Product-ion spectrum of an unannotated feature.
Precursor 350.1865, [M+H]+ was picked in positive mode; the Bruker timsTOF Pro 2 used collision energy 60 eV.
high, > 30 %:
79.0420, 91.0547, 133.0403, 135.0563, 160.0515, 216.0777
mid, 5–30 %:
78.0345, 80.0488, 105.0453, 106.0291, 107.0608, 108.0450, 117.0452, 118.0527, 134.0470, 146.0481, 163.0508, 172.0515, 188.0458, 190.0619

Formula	C21H23N3O2
Smiles	CCC(c1ccccc1)N(C(=O)c1coc(-c2cccnc2)n1)C(C)C
